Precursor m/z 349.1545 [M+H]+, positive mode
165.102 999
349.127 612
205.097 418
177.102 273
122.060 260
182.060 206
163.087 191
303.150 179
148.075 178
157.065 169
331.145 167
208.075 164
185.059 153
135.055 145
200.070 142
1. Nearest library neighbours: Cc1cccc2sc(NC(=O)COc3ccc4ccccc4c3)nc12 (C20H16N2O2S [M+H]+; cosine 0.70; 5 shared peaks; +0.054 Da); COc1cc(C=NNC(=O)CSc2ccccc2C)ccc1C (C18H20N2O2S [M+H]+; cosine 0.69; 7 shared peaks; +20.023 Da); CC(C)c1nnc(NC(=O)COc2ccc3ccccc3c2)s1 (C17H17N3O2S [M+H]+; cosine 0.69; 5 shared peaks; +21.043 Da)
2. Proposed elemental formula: C21H20N2O3
3. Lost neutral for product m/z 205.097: C10H8O
4. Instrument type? Orbitrap ID-X
5. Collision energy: NCE 30%
